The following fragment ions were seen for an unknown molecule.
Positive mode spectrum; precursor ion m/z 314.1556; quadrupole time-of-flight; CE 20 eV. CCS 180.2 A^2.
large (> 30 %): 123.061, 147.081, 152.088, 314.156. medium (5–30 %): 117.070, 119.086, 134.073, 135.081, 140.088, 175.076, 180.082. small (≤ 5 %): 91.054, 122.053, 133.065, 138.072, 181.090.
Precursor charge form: [M+H]+
Mass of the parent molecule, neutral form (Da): 313.1478
Any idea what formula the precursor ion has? C19H21FNO2+
Can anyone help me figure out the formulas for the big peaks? 180.082 C10H11FNO+, 175.076 C11H11O2+, 152.088 C9H11FN+, 140.088 C8H11FN+, 135.081 C9H11O+, 134.073 C9H10O+, 123.061 C8H8F+, 117.070 C9H9+
The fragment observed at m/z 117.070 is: C9H9+
Fragment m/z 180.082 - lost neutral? C9H10O
Motif-indicating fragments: 91.054 = benzyl/tropylium
State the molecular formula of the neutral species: C19H20FNO2
rdbe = 10
Which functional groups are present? amide; benzene ring; aryl fluoride
Enter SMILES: O=C(COc1ccc2c(c1)CCC2)NCCc1cccc(F)c1
